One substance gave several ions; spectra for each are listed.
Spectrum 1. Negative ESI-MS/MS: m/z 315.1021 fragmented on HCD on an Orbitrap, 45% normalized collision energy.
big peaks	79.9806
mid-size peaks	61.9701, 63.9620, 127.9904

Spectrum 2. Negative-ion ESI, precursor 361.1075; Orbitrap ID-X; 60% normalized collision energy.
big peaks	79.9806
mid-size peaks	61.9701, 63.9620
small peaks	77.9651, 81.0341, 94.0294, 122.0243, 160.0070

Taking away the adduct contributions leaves 316.1094 from 315.1021 as [M-H]-; 316.1093 from 361.1075 as [M+HCOO]-.
- Provide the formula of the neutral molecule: C13H20N2O5S
- Assign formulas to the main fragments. from the [M+HCOO]- precursor, 122.0243 C6H4NO2-; 79.9806 H2NO2S-; 63.9620 O2S-; 61.9701 NOS-
- Propose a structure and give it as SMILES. CCC1(NC(=O)c2cc(S(N)(=O)=O)c(C)o2)CCOCC1
